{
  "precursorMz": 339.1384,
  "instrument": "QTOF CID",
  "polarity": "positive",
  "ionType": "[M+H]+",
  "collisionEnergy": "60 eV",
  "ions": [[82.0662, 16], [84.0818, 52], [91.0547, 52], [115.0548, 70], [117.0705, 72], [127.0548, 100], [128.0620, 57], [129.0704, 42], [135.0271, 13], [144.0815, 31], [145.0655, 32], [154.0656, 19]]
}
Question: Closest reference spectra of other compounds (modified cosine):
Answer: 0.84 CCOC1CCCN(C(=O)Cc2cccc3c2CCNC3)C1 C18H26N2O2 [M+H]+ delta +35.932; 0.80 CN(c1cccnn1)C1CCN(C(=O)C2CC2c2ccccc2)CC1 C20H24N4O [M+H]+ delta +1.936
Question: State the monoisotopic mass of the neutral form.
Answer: 338.1300
Question: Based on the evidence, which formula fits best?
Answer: C16H22N2O4S
Question: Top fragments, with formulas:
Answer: 128.0620 C10H8+, 127.0548 C10H7+, 117.0705 C9H9+, 115.0548 C9H7+, 84.0818 C5H10N+
Question: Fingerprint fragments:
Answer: 91.0547 = benzyl/tropylium
Question: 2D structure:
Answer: CC1CCN(S(=O)(=O)N2CC(C(=O)O)C(c3ccccc3)C2)C1
Question: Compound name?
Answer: rac-(3R,4S)-1-[(3-methylpyrrolidin-1-yl)sulfonyl]-4-phenylpyrrolidine-3-carboxylic acid
